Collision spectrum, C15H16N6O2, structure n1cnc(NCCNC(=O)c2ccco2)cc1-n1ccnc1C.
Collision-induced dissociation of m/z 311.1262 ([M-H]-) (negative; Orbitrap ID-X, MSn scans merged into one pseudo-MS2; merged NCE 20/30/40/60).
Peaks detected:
[41.9981,"4"  65.0144,"22"  68.0254,"9"  81.0458,"45"  92.0254,"5"  105.0459,"4"  106.0411,"8"  135.0312,"5"  151.0622,"7"  174.0784,"100"  311.1262,"13"]
